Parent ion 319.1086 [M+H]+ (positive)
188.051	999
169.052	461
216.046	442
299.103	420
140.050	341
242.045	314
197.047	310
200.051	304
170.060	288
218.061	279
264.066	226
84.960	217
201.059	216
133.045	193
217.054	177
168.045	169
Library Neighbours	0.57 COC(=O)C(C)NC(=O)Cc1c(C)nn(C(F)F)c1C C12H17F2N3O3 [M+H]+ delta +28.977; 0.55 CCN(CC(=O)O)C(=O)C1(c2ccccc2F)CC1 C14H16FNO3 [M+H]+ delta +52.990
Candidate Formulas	C16H15FN2O4 (-0.8 ppm), C10H16FN6O3P (+2.4 ppm), C11H18F4N2O2S (-3.7 ppm), C9H12F2N8O3 (+4.0 ppm), C11H24ClO6P (+4.5 ppm); 34 CHNOPSFCl formulas within 5 ppm
Formula	C16H15FN2O4
Precursor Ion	C16H16FN2O4+
Smiles	CC1COc2c(C3(N)CC3)c(F)cc3c(=O)c(C(=O)O)cn1c23
Name	Pazufloxacin
Instrument	Orbitrap ID-X
Collision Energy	NCE 60%
